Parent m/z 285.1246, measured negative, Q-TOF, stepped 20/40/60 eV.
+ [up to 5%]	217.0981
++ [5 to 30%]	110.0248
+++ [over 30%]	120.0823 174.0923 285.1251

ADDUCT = [M-H]-
NEUTRAL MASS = 286.1317
PRECURSOR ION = C16H17N2O3-
FRAGMENTS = 217.0981 C12H13N2O2-, 174.0923 C11H12NO-, 120.0823 C8H10N-, 110.0248 C5H4NO2-
FORMULA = C16H18N2O3
RDBE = 9
GROUPS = amide, benzene ring, furan
NAME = N-(3,5-dimethylphenyl)-3-[(furan-2-yl)formamido]propanamide
SMILES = Cc1cc(C)cc(NC(=O)CCNC(=O)c2ccco2)c1
